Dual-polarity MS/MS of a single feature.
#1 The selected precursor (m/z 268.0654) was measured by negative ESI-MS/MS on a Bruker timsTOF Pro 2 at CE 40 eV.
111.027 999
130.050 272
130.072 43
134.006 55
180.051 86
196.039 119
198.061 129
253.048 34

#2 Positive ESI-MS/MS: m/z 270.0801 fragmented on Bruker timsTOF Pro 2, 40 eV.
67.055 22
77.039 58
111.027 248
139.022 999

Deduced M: 269.0727 from 268.0654 as [M-H]-; 269.0728 from 270.0801 as [M+H]+.
Which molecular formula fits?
C12H15NO4S
Fragmentation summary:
from the [M-H]- precursor, 198.061 C9H12NO2S-; 180.051 C9H10NOS-; 130.050 C5H8NO3-; 111.027 C6H7S-
Output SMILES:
Cc1cc(C(=O)N2CCOC(C(=O)O)C2)c(C)s1
